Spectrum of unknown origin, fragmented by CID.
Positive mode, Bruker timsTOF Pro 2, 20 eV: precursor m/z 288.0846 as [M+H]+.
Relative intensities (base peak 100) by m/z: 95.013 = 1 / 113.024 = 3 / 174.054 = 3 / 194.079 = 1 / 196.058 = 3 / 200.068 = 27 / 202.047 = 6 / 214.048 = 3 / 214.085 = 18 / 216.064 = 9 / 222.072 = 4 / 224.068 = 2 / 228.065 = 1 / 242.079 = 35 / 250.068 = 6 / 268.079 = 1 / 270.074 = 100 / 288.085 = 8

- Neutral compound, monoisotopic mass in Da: 287.0769
- What's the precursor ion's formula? C13H13F3NO3+
- Which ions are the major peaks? 270.074 C13H11F3NO2+; 242.079 C12H11F3NO+; 222.072 C12H10F2NO+; 216.064 C10H9F3NO+; 214.085 C11H11F3N+; 202.047 C9H7F3NO+; 200.068 C10H9F3N+; 113.024 C5H5O3+
- What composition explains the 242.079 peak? C12H11F3NO+
- Neutral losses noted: H2O (water) to 270.074, CH2O2 (formic acid (or H2O + CO)) to 242.079
- Provide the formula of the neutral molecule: C13H12F3NO3
- How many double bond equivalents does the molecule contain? 7
- Key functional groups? carboxylic acid; amide; benzene ring; trifluoromethyl
- Structure, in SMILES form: Cc1ccc(NC(=O)C2CC2C(=O)O)cc1C(F)(F)F
